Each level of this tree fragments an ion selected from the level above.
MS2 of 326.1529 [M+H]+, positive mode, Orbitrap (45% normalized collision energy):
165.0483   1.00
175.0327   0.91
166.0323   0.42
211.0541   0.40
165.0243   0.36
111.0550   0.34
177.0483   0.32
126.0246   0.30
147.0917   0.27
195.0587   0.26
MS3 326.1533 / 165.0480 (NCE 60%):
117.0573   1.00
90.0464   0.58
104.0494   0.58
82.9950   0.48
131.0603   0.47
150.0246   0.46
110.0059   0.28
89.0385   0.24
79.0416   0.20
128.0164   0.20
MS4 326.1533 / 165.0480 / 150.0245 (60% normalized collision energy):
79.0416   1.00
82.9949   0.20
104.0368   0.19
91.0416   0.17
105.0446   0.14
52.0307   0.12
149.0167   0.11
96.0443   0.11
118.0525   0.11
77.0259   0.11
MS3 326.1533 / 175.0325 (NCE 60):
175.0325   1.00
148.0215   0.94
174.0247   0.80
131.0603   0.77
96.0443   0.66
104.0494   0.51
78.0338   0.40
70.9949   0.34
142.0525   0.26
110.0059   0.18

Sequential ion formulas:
C15H24N3O3S+, minus C7H15NO3 gives C8H9N2S+, minus CH3 gives C7H6N2S+
C15H24N3O3S+, minus C6H17NO3 gives C9H7N2S+
Elemental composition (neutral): C15H23N3O3S
Proposed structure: O=S(=O)(c1cccnc1N1CCC(CO)C1)N1CCCCC1
